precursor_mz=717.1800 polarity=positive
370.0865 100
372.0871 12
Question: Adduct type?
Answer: [2M+Na]+
Question: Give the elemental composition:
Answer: C13H21N3O4S2
Question: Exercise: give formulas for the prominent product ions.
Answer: 370.0865 C13H21N3NaO4S2+
Question: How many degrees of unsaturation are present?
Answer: 5
Question: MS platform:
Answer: Bruker timsTOF Pro 2
Question: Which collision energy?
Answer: 40 eV
Question: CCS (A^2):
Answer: 261.1
